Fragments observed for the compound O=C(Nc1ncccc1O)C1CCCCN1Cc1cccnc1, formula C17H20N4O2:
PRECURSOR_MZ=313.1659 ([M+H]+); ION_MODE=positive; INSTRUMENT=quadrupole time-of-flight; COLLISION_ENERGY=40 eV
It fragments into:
- 82.0658|3
- 92.0503|62
- 94.0655|4
- 111.0561|8
- 175.1241|100
Ion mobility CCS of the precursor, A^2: 175.0
